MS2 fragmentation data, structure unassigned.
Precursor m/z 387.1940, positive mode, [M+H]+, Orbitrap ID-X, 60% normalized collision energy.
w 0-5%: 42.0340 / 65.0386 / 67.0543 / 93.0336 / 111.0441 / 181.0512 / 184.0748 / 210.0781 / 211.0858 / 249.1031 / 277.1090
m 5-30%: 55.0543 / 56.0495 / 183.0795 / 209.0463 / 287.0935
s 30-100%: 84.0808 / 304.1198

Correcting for [M+H]+, the parent compound comes out at 387.1940 - 1.0073 = 386.1867 Da.
Exam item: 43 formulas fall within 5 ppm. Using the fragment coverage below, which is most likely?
C14H24ClFN10 +2.4 ppm, 97%
C22H22N6O +3.1 ppm, 99%
C18H27FN2O6 +3.6 ppm, 97%
Coverage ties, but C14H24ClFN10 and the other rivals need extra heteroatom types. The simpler C22H22N6O is right (+3.1 ppm; RDBE 15).
Top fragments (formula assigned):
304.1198 C17H14N5O+, loss of C5H9N
287.0935 C17H11N4O+, loss of C5H12N2
209.0463 C11H5N4O+, loss of C11H18N2
84.0808 C5H10N+, loss of C17H13N5O; tetrahydropyridinium (piperidine type)
56.0495 C3H6N+, loss of C19H17N5O
Final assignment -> Btk inhibitor 1, C22H22N6O, c1(Oc2ccccc2)ccc(-c2nn(C3CCCNC3)c3ncnc(N)c23)cc1
The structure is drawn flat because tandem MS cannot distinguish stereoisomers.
